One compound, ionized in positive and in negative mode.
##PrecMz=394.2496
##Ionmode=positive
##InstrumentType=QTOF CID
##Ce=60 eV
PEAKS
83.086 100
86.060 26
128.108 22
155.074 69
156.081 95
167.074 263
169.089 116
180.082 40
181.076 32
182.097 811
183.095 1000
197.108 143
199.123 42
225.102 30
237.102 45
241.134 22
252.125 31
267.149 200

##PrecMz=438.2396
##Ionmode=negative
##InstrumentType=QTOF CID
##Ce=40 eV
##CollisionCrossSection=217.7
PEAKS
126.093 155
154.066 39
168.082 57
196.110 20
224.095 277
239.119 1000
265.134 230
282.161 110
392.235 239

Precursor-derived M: 393.2423 from 394.2496 as [M+H]+, 393.2414 from 438.2396 as [M+HCOO]-.
Which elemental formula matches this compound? C24H31N3O2. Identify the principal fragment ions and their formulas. from the [M+HCOO]- precursor, 392.235 C24H30N3O2-, 282.161 C17H20N3O-, 265.134 C17H17N2O-, 239.119 C15H15N2O-, 126.093 C7H12NO-. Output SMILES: CC(CC(=O)NC(C)c1ccc(-c2ccncc2)cc1)NC(=O)C1CCCCC1.
